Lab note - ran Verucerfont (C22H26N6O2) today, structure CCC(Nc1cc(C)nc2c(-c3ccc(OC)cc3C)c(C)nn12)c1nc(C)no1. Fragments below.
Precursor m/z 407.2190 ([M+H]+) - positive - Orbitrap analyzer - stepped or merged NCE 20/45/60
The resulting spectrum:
| m/z | rel. int. |
|---|---|
| 252.1136 | 11 |
| 267.1357 | 7 |
| 282.1607 | 12 |
| 283.1562 | 14 |
| 293.1406 | 20 |
| 308.1637 | 12 |
| 323.1873 | 100 |
| 407.2197 | 53 |
